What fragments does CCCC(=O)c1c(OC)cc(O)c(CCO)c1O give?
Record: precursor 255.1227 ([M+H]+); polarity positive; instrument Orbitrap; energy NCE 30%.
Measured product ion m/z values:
large (above 30% of base peak): m/z 219.1017 237.1123
medium (5-30%): m/z 165.0548 191.1065
small (below 5%): m/z 149.0597 163.0755 177.0550
